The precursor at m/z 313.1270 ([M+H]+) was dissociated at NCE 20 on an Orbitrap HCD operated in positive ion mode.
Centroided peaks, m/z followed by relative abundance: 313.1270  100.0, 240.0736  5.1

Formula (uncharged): C14H15F3N4O
SMILES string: CCNC(=O)CN(C)c1nc(C(F)(F)F)nc2ccccc12
